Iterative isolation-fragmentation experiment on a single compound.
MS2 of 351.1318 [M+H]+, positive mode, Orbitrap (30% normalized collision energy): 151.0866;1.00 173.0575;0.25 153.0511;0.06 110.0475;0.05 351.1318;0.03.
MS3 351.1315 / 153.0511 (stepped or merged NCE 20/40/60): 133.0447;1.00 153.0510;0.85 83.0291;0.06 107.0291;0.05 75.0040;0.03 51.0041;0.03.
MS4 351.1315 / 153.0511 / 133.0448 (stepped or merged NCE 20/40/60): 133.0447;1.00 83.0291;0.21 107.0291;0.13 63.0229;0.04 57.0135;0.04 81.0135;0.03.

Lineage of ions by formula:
C18H18F3N2O2+, minus C9H11FN2O2 gives C9H7F2+, minus FH gives C9H6F+
{"formula": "C18H17F3N2O2", "smiles": "CC1CN(C(=O)C(C)c2ccccc2C(F)(F)F)c2cccnc2O1"}
